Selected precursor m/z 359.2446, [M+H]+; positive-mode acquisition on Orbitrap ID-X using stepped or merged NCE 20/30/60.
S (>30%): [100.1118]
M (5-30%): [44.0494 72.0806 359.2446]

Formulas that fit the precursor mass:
C11H32FN8O2P (+0.9 ppm), C20H30N4O2 (+1.2 ppm), C15H33F3N4S (-1.3 ppm), C15H31ClN8 (+3.6 ppm); 15 CHNOPSFCl formulas within 5 ppm
What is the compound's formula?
C20H30N4O2
Identify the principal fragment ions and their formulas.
100.1118 C6H14N+, 72.0806 C4H10N+, 44.0494 C2H6N+
Chemical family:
Phenylpropanoids and polyketides / Cinnamic acids and derivatives
SMILES:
c1(CCCC)nc2cc(C=CC(=O)NO)ccc2n1CCN(CC)CC
Best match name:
Pracinostat
